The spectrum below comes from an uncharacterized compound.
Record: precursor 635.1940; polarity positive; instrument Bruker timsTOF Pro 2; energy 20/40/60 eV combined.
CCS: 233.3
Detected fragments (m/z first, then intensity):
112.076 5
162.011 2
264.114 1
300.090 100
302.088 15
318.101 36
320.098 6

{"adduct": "[2M+H]+", "formula": "C16H16ClN3O2", "smiles": "O=C1CCCC(CNC(=O)c2nc3ccccc3cc2Cl)N1"}
